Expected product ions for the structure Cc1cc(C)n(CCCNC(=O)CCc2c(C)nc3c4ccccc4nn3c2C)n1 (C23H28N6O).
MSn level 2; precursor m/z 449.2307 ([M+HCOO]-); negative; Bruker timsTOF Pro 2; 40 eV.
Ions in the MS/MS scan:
mz,intensity
95.0616,12
196.0885,9
196.1134,3
224.1200,100
CCS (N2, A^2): 216.7
